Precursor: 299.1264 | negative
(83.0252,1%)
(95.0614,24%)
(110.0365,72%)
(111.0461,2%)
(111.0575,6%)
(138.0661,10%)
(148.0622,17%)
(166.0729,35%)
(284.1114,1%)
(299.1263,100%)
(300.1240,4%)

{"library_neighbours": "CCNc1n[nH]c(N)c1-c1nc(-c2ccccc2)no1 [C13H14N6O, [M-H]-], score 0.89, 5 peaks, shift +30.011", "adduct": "[M-H]-", "formula": "C14H16N6O2", "fragments": "148.0622 C6H6N5-; 95.0614 C5H7N2-", "groups": "methoxy, benzene ring, pyrazole", "smiles": "c1cc(-c2noc(-c3c(NCC)n[nH]c3N)n2)ccc1OC", "instrument": "Bruker timsTOF Pro 2", "collision_energy": "20 eV", "ccs": "177.7"}
